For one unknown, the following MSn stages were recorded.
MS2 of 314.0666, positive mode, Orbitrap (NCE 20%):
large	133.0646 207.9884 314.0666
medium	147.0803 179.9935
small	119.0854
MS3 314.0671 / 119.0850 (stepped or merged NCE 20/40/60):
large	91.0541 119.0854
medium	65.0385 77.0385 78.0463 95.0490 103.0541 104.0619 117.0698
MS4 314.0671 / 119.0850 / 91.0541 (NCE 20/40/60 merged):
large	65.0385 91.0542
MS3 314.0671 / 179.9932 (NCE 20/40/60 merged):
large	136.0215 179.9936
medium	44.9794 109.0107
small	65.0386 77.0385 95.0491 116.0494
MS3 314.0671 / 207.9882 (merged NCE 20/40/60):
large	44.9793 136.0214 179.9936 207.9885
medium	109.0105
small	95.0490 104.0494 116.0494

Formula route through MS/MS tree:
C17H16NOS2+, minus C8H5NOS2 gives C9H11+, minus C2H4 gives C7H7+
C17H16NOS2+, minus C9H10O gives C8H6NS2+
C17H16NOS2+, minus C8H10 gives C9H6NOS2+
Adduct: [M+H]+
Formula: C17H15NOS2
Smiles: Cc1ccc(C(=O)CSc2nc3ccccc3s2)c(C)c1
